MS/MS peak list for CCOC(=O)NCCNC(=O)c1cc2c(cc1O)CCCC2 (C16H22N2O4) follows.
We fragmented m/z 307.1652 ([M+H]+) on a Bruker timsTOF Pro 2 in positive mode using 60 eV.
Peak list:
77.039;12 <C6H5+>,
79.055;10 <C6H7+>,
88.040;27 <C3H6NO2+>,
91.055;82 <C7H7+>,
103.054;7 <C8H7+>,
107.049;40 <C7H7O+>,
115.055;9 <C9H7+>,
117.070;19 <C9H9+>,
119.086;24 <C9H11+>,
127.054;8 <C10H7+>,
128.063;16 <C10H8+>,
129.070;9 <C10H9+>,
131.049;10 <C9H7O+>,
132.058;31 <C9H8O+>,
147.081;9 <C10H11O+>,
175.076;100 <C11H11O2+>
Ion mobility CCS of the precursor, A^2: 174.1
